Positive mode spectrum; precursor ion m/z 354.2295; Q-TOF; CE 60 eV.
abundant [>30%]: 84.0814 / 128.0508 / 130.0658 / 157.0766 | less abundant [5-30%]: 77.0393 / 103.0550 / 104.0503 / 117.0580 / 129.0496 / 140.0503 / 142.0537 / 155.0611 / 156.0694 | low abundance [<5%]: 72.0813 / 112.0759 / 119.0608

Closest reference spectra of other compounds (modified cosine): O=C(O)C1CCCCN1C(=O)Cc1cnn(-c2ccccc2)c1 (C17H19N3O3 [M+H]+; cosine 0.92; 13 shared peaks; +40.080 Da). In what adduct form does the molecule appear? [M+H]+. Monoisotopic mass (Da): 353.2216. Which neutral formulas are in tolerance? C17H36FNOS2 (0.0 ppm), C20H27N5O (+1.9 ppm), C20H35NS2 (+3.2 ppm), C14H29F2N5O3 (-4.6 ppm), C17H37ClNO2P (-8.0 ppm); 22 CHNOPSFCl formulas within 10 ppm. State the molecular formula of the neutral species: C20H27N5O. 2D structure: O=C(NCc1cnn(-c2ccccc2)c1)N1CCCC1CN1CCCC1.
